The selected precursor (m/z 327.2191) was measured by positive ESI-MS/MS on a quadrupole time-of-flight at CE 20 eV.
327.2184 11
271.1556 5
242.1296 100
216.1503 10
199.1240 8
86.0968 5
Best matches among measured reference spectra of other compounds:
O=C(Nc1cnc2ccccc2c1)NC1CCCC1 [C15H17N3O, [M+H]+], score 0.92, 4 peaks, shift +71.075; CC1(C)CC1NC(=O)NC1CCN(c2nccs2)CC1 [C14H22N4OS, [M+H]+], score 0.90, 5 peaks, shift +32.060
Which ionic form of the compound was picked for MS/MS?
[M+H]+
Candidate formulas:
C11H28ClFN8 (+2.7 ppm), C19H26N4O (+3.6 ppm), C19H34S2 (+5.0 ppm), C18H30O5 (+7.7 ppm); 18 CHNOPSFCl formulas within 10 ppm
Elemental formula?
C19H26N4O
Precursor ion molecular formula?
C19H27N4O+
Inferred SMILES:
CC1(C)CCN1C(=O)NCc1nccn1CCCc1ccccc1
Compound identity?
2,2-dimethyl-N-{[1-(3-phenylpropyl)-1H-imidazol-2-yl]methyl}azetidine-1-carboxamide
